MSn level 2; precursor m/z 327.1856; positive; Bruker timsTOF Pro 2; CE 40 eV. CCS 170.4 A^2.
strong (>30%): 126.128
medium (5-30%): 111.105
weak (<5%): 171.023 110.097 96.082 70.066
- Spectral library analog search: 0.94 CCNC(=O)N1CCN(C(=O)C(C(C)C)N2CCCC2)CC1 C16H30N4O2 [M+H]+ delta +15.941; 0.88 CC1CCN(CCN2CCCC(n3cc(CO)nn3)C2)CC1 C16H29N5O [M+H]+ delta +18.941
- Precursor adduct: [M+H]+
- Possible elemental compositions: C15H26N4O2S (+2.1 ppm), C14H28ClFN2O3 (+3.3 ppm), C12H24F2N4O4 (+5.4 ppm), C17H27ClN2O2 (+6.8 ppm), C17H24F2N2O2 (-6.9 ppm); 30 CHNOPSFCl formulas within 10 ppm
- Elemental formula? C15H26N4O2S
- What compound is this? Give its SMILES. O=S(=O)(c1cnc2n1CCC2)N(C)C(C)(C)CN1CCCC1
